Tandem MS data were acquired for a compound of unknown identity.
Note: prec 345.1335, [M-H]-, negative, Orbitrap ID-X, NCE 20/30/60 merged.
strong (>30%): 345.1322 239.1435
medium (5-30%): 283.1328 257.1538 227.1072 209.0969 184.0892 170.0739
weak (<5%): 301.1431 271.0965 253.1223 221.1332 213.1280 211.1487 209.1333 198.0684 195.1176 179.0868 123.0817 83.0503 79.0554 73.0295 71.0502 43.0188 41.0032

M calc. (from [M-H]-): 345.1335 + 1.0073 = 346.1408 Da
Of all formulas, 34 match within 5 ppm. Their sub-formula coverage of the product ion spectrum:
C13H23N4O5P +0.5 ppm, 100%
C20H23FO2S +1.4 ppm, 97%
C12H19FN6O5 +2.0 ppm, 100%
C19H22O6 -2.5 ppm, 100%
C10H24FN4O6P -2.8 ppm, 97%
Fragment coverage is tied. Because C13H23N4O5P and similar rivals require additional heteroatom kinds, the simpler C19H22O6 is chosen (-2.5 ppm; RDBE 9).
Product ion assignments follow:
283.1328 C18H19O3-, loss of CH2O3
257.1538 C17H21O2-, loss of C2O4
239.1435 C17H19O-, loss of C2H2O5
227.1072 C15H15O2-, loss of C4H6O4
209.0969 C15H13O-, loss of C4H8O5
184.0892 C13H12O-, loss of C6H9O5
170.0739 C12H10O-, loss of C7H11O5
Any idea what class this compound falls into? Lipids and lipid-like molecules > Prenol lipids > Diterpenoids
Confirmed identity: Gibberellin A30, C19H22O6, C=C1CC23CC1C(O)CC2C12C=CC(O)C(C)(C(=O)O1)C2C3C(=O)O
